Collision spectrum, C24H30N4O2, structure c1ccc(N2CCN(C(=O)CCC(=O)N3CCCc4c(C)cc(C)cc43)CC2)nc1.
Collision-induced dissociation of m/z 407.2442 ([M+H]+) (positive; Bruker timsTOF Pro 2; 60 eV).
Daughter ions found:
mz,intensity,formula
147.092,100,C9H11N2+
121.077,21,C7H9N2+
78.035,17,C5H4N+
160.076,16,C10H10NO+
148.091,13,
132.069,11,C8H8N2+
164.119,9,C9H14N3+
162.128,9,C11H16N+
Ion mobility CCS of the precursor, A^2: 191.8
